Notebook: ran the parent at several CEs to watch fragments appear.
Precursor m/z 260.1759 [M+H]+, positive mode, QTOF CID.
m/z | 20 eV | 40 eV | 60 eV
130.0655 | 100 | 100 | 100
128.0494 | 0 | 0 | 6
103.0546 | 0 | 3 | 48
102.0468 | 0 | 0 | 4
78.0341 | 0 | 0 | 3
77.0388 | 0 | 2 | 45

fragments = 130.0655 C9H8N+, 77.0388 C6H5+
formula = C15H21N3O
smiles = c12cccc(CNCC3CN(C)CCO3)c1cc[nH]2
